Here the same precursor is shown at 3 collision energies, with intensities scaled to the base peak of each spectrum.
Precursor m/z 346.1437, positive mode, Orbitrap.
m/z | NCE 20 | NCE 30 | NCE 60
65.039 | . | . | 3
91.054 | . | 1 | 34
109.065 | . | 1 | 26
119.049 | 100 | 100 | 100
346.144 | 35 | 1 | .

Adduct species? [M+H]+. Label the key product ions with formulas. 119.049 C8H7O+; 109.065 C7H9O+; 91.054 C7H7+. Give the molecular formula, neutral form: C22H19NO3. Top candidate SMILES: Cc1cccc(C(=O)Nc2cccc(OC(=O)c3cccc(C)c3)c2)c1.
